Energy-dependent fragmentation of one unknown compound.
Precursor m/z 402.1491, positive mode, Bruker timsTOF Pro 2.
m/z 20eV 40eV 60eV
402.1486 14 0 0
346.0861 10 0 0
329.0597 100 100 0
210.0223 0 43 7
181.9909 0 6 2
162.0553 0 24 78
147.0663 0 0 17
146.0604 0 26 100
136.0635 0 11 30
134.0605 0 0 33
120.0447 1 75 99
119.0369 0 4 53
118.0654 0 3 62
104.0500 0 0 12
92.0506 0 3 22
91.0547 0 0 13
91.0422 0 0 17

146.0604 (C9H8NO+) becomes the base peak at high energy, while 329.0597 (C16H13N2O4S+) holds that role at low energy.
ADDUCT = [M+H]+
FRAGMENTS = 346.0861 C16H16N3O4S+; 329.0597 C16H13N2O4S+; 210.0223 C9H8NO3S+; 146.0604 C9H8NO+; 136.0635 C7H8N2O+; 134.0605 C8H8NO+; 120.0447 C7H6NO+; 119.0369 C7H5NO+
FORMULA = C20H23N3O4S
SMILES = CC(C)(C)NC(=O)c1ccc(NS(=O)(=O)c2ccc3c(c2)CCC(=O)N3)cc1
